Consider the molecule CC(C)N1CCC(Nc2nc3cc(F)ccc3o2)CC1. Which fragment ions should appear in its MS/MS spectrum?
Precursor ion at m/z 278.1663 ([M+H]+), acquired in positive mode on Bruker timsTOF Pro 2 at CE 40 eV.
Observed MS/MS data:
s, 30-100%	84.0812 [C5H10N+],126.1282 [C8H16N+]
m, 5-30%	82.0652 [C5H8N+],124.1126 [C8H14N+],153.0464 [C7H6FN2O+]
